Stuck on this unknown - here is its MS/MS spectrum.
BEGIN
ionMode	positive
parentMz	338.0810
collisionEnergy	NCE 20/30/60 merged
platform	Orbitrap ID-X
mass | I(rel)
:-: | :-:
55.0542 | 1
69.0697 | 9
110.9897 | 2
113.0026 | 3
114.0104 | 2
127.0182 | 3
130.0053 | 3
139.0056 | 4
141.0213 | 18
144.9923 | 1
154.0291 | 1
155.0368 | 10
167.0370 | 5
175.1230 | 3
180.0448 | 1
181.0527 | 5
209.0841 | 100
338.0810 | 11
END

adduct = [M+H]+
neutral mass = 337.0749
fragments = 209.0841 C11H14ClN2+; 181.0527 C9H10ClN2+; 167.0370 C8H8ClN2+; 155.0368 C7H8ClN2+; 141.0213 C6H6ClN2+; 139.0056 C6H4ClN2+; 130.0053 C5H5ClNO+; 69.0697 C5H9+
formula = C16H17Cl2N3O
rdbe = 9
groups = aniline nitrogen, pyridine, piperidine, aryl chloride
smiles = Clc1cnccc1OCC1CCN(c2ccncc2Cl)CC1
